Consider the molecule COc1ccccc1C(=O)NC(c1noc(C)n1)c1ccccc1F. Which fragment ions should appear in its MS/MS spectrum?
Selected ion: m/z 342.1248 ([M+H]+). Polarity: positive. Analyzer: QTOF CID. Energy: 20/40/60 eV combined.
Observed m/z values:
77.039 11
92.026 4
135.045 100
149.051 2 C8H6FN2+
150.035 2 C8H5FNO+
191.062 6 C10H8FN2O+
CCS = 173.4
